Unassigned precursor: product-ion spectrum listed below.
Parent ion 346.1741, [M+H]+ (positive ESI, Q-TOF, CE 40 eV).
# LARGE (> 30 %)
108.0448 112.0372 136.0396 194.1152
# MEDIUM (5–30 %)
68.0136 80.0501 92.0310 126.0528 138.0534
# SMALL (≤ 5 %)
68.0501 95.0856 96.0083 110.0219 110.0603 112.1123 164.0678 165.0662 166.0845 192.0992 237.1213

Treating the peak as [M+H]+ leaves a neutral of 346.1741 - 1.0073 = 345.1668 Da.
formula_candidates=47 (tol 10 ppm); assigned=C16H22F3N3O2; error=+1.2 ppm; rdbe=6
With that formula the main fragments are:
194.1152 C9H15F3N+, loss of C7H8N2O2
136.0396 C7H6NO2+, loss of C9H17F3N2
112.0372 C3H5F3N+, loss of C13H18N2O2
108.0448 C6H6NO+, loss of C10H17F3N2O
68.0136 C3H2NO+, loss of C13H21F3N2O
Substructure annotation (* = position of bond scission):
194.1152 *CCC1CCN(CC(F)(F)F)CC1
136.0396 *C(=O)c1conc1C1CC1
108.0448 *c1conc1C1CC1
68.0136 *c1conc1*
Name: 3-cyclopropyl-N-{2-[1-(2,2,2-trifluoroethyl)piperidin-4-yl]ethyl}-1,2-oxazole-4-carboxamide; Formula: C16H22F3N3O2; SMILES: O=C(NCCC1CCN(CC(F)(F)F)CC1)c1conc1C1CC1
